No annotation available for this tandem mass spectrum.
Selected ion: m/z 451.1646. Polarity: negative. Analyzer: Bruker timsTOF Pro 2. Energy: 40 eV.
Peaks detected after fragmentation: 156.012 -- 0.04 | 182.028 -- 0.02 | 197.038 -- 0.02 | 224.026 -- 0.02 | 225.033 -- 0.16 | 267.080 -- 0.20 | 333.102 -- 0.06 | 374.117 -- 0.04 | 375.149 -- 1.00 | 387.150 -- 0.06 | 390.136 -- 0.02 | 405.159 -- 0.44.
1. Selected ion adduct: [M+HCOO]-
2. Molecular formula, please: C19H26N4O4S
3. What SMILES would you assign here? CC(NC(=O)C1CCOC1c1ccnn1C(C)C)c1cccc(S(N)(=O)=O)c1
